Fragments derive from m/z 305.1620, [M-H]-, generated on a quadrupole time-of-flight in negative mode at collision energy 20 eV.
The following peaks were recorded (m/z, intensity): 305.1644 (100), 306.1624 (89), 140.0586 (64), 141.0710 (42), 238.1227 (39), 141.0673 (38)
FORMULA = C15H22N4O3
SMILES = CC(C)C(NC(=O)C1CCCC(=O)N1)c1nc(C2CC2)no1
